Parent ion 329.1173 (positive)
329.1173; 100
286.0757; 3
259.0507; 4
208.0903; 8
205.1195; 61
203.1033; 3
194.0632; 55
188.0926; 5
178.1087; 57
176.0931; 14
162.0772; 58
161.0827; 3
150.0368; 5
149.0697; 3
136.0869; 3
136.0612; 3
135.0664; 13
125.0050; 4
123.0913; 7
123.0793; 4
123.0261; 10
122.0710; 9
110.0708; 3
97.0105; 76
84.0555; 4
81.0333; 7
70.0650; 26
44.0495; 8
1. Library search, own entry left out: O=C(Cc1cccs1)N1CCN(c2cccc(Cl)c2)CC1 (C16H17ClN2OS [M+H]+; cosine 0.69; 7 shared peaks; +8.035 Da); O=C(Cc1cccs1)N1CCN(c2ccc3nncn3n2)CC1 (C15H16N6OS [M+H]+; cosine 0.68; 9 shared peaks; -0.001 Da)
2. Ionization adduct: [M+H]+
3. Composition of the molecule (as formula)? C15H16N6OS
4. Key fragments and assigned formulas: 205.1195 C9H13N6+; 194.0632 C10H12NOS+; 178.1087 C8H12N5+; 162.0772 C7H8N5+; 97.0105 C5H5S+
5. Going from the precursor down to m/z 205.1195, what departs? C6H4OS
6. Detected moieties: amide; piperazine; thiophene
7. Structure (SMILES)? O=C(Cc1cccs1)N1CCN(c2cnn3cnnc3c2)CC1
8. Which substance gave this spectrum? 2-(THIOPHEN-2-YL)-1-(4-{[1,2,4]TRIAZOLO[4,3-B]PYRIDAZIN-7-YL}PIPERAZIN-1-YL)ETHAN-1-ONE
9. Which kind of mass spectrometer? Orbitrap ID-X
10. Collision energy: NCE 45
